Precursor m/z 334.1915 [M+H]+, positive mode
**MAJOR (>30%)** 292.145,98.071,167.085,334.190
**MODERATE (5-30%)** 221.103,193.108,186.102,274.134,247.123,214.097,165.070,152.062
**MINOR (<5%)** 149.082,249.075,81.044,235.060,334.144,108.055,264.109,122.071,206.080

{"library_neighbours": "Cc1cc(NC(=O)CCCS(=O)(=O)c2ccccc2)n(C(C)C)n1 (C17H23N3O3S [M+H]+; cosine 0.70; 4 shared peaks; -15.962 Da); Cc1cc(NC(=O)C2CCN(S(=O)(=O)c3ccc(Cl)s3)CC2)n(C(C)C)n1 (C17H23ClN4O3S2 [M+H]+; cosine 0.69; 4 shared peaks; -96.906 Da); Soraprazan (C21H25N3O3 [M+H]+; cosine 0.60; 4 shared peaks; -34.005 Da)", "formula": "C21H23N3O", "fragments": "292.145 C18H18N3O+; 167.085 C13H11+; 98.071 C4H8N3+", "neutral_losses": "C3H6 (propene) to 292.145", "rdbe": "12", "smiles": "Cc1cc(NC(=O)C(c2ccccc2)c2ccccc2)n(C(C)C)n1", "instrument": "Orbitrap ID-X", "collision_energy": "merged NCE 20/30/45/60"}
